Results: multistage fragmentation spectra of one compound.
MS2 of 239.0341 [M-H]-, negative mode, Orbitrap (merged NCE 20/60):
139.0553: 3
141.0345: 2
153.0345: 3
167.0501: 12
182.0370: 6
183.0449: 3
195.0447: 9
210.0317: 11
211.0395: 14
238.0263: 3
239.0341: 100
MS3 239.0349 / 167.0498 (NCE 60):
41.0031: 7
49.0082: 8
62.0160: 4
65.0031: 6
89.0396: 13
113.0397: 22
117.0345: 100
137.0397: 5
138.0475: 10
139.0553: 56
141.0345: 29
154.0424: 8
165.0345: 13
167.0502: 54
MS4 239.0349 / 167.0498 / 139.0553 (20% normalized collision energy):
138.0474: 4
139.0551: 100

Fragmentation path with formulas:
C14H7O4-, minus C2O3 gives C12H7O-, minus CO gives C11H7-
What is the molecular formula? C14H8O4. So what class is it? Benzenoids > Anthracenes > Anthraquinones. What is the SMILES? O=C1c2ccc(O)cc2C(=O)c2ccc(O)cc21. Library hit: 2,6-Dihydroxyanthraquinone.
